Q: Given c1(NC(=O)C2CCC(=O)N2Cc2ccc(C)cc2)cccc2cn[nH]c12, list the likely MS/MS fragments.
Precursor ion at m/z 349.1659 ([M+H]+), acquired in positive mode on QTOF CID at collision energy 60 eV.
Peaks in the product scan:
77.040:17 / 79.055:16 / 103.055:15 / 105.071:100 / 146.072:3
Ion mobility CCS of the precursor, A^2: 180.8
